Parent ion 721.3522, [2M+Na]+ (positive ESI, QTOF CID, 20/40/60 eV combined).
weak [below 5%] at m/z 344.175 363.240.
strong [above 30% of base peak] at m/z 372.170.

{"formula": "C18H24FN3O3", "groups": "amide, lactam, alcohol, aniline nitrogen, benzene ring, piperazine, aryl fluoride", "name": "1-{2-[4-(2-fluorophenyl)piperazin-1-yl]-2-oxoethyl}-3-hydroxyazepan-2-one", "smiles": "O=C(CN1CCCCC(O)C1=O)N1CCN(c2ccccc2F)CC1"}
